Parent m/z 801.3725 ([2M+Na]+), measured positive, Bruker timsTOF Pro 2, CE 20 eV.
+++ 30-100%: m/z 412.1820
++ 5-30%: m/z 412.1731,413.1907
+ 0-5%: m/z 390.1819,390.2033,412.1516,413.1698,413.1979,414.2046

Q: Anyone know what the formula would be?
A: C18H26F3N3O3
